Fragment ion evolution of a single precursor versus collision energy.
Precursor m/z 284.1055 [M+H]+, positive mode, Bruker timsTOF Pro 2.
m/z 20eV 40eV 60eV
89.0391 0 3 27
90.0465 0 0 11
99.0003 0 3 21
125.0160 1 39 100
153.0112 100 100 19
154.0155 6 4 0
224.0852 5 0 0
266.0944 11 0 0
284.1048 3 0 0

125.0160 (C7H6Cl+) becomes the base peak at high energy, while 153.0112 (C8H6ClO+) holds that role at low energy.
- Give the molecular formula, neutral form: C14H18ClNO3
- Structure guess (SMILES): C(CN(C(=O)c1cccc(C)c1Cl)C(C)C)C(=O)O
